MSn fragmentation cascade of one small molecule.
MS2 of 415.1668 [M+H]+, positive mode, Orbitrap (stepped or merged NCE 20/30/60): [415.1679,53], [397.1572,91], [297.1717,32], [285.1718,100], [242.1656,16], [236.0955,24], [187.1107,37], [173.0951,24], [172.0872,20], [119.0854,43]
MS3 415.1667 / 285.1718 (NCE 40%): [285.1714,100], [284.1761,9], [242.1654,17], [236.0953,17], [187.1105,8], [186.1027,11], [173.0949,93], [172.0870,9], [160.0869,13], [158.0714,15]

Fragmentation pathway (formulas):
C19H29Cl2N4O2+, minus C3H8Cl2O gives C16H21N4O+
FORMULA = C19H28Cl2N4O2
SMILES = Cn1c(CCCCCCC(=O)NO)nc2cc(N(CCCl)CCCl)ccc21
NAME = Tinostamustine
